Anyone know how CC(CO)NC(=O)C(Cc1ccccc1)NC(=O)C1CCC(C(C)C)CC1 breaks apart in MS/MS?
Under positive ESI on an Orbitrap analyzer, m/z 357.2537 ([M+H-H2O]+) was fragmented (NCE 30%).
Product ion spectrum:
120.0802,100 (C8H10N+)
125.1316,12 (C9H17+)
205.1335,16 (C12H17N2O+)
357.2516,12 (C22H33N2O2+)
